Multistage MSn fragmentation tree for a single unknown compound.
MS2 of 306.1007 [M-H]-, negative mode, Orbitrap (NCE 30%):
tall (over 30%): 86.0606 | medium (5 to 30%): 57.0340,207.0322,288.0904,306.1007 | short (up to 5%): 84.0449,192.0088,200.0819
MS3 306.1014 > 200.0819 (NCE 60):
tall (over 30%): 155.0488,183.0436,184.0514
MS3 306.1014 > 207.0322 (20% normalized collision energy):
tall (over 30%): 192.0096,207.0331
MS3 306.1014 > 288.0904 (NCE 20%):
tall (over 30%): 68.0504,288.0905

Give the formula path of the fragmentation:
C15H17ClN3O2- -(C5H9NO)-> C10H8ClN2O-
C15H17ClN3O2- -(H2O)-> C15H15ClN3O-
FORMULA	C15H18ClN3O2
NAME	3-[(3-chloro-6-methoxyquinolin-4-yl)amino]-2,2-dimethylpropanamide
SMILES	COc1ccc2ncc(Cl)c(NCC(C)(C)C(N)=O)c2c1
